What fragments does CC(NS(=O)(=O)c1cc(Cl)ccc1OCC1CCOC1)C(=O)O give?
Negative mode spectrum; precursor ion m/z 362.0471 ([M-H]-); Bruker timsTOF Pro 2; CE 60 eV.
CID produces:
77.965 30 NO2S-
111.000 25 C6H4Cl-
126.996 999 C6H4ClO-
140.998 31
187.958 329 C6H3ClNO2S-
205.968 176 C6H5ClNO3S-
CCS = 179.7
